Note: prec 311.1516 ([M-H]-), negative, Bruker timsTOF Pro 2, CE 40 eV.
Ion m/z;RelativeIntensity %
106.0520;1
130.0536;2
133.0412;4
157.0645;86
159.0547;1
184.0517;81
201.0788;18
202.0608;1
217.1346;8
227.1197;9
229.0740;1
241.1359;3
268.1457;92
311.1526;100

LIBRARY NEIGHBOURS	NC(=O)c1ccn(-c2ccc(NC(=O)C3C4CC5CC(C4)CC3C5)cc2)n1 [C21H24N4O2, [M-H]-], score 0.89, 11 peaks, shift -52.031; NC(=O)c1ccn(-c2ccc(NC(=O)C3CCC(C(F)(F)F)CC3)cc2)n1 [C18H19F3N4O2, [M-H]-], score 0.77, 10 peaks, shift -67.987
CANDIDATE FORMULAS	C8H22FN8O2P (+0.4 ppm), C17H20N4O2 (+0.8 ppm), C17H25FO2S (+9.4 ppm); 31 CHNOPSFCl formulas within 10 ppm
FORMULA	C17H20N4O2
FRAGMENTS	268.1457 C16H18N3O-; 201.0788 C10H9N4O-; 184.0517 C10H6N3O-; 157.0645 C11H9O-
GROUPS	amide, benzene ring, pyrazole
SMILES	CC1(C(=O)Nc2ccc(-n3ccc(C(N)=O)n3)cc2)CCCC1
NAME	1-[4-(1-methylcyclopentaneamido)phenyl]-1H-pyrazole-3-carboxamide
